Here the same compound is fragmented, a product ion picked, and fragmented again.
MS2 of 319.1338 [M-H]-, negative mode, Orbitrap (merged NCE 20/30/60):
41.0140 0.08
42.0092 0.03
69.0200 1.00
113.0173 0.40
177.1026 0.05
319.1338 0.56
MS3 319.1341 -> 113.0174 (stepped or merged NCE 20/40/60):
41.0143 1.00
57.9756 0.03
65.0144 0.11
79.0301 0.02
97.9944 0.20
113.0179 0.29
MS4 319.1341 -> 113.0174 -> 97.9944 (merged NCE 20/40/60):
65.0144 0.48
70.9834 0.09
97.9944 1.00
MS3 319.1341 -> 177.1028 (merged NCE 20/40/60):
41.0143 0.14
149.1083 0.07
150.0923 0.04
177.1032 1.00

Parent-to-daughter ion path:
C14H19N6OS- -(C10H14N4O)-> C4H5N2S- -(CH3)-> C3H2N2S-
1. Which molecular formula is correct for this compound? C14H20N6OS
2. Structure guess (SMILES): O=C(CC1(Cn2cnnn2)CCCCC1)Nc1ncc(C)s1
